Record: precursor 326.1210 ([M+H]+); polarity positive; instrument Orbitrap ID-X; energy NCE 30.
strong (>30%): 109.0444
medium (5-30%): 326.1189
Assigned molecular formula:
C19H19NO2S
How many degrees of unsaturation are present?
11
Annotated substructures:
sulfonamide; benzene ring; pyrrolidine
Identify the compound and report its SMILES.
O=S(=O)(c1cccc(-c2ccccc2)c1)N1C2C=CCC1CC2
